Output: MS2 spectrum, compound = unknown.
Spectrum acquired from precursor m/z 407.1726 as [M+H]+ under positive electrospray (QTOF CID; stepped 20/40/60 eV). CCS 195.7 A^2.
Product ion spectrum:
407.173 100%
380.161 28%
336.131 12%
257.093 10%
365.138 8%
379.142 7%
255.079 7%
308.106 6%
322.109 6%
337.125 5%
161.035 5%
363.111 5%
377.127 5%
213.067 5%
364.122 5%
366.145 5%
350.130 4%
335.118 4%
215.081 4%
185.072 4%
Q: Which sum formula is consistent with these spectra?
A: C22H22N4O4
Q: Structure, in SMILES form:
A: CCN(C(=O)c1cc(-c2cc(C)oc2C)nc2onc(C)c12)c1ccc(OC)nc1
